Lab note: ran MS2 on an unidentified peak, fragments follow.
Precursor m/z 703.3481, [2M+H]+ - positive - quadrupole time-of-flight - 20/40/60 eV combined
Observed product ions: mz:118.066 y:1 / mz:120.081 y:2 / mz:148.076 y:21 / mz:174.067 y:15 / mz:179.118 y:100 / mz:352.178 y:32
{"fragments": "352.178 C19H22N5O2+, 179.118 C10H15N2O+, 174.067 C9H8N3O+, 148.076 C9H10NO+", "formula": "C19H21N5O2", "rdbe": "12", "smiles": "CNC(=O)c1ccc(CN(C)Cc2c(O)nnn2-c2ccccc2)cc1"}
